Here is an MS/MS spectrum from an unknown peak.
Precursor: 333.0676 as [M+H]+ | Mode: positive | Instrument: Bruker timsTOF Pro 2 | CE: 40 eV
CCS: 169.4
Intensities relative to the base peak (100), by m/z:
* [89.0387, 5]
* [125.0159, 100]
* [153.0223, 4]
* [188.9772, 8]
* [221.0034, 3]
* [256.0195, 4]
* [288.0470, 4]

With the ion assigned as [M+H]+, the free molecule has mass 333.0676 - 1.0073 = 332.0603.
102 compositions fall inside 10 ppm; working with C13H17ClN2O4S (+1.7 ppm; RDBE 6).
Peak-by-peak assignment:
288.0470 C12H15ClNO3S+, loss of formamide (or NH3 + CO) (CH3NO)
256.0195 C11H11ClNO2S+, loss of C2H7NO2
188.9772 C7H6ClO2S+, loss of C6H12N2O2
125.0159 C7H6Cl+, loss of C6H12N2O4S; chlorobenzyl
89.0387 C7H5+, loss of C6H13ClN2O4S
The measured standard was (2S,4S)-1-(5-chloro-2-methylbenzenesulfonyl)-4-methoxypyrrolidine-2-carboxamide (C13H17ClN2O4S), SMILES COC1CC(C(N)=O)N(S(=O)(=O)c2cc(Cl)ccc2C)C1.
Heads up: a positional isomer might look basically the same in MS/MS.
